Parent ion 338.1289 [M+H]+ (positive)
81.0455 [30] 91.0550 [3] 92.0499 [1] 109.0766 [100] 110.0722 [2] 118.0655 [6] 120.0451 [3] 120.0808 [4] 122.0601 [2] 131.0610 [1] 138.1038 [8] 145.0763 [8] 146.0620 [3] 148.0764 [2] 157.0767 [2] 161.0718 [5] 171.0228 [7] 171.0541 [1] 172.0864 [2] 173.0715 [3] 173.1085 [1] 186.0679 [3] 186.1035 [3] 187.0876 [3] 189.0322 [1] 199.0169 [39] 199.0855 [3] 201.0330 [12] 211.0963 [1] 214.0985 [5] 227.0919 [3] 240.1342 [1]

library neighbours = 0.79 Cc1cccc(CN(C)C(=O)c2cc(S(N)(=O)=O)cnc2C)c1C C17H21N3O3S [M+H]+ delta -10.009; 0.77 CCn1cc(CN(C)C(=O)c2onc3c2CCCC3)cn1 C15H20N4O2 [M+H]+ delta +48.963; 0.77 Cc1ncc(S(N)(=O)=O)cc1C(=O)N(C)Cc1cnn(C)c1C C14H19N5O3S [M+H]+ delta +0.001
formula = C14H19N5O3S
precursor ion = C14H20N5O3S+
smiles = Cc1ncc(S(N)(=O)=O)cc1C(=O)N(C)Cc1cnn(CC)c1
name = N-[(1-ethyl-1H-pyrazol-4-yl)methyl]-N,2-dimethyl-5-sulfamoylpyridine-3-carboxamide
instrument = Bruker timsTOF Pro 2
collision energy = 40 eV
ccs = 173.6
